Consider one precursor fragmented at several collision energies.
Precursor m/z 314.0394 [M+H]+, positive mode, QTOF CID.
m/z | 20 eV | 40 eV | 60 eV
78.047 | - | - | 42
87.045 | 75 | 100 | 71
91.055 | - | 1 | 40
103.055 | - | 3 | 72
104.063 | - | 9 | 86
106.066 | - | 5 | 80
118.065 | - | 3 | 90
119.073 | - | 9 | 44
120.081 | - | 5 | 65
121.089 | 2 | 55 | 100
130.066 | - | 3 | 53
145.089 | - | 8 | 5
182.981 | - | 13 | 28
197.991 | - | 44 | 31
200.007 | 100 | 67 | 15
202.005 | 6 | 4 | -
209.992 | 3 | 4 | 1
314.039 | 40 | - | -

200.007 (C8H11BrN+) is most intense at low collision energy but is overtaken by 121.089 (C8H11N+) at high collision energy.
{"fragments": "200.007 C8H11BrN+; 197.991 C8H9BrN+; 182.981 C8H8Br+; 130.066 C9H8N+; 121.089 C8H11N+; 120.081 C8H10N+; 119.073 C8H9N+; 118.065 C8H8N+", "formula": "C13H16BrNO3", "smiles": "Cc1cc(NC(=O)C2COCCO2)cc(C)c1Br"}
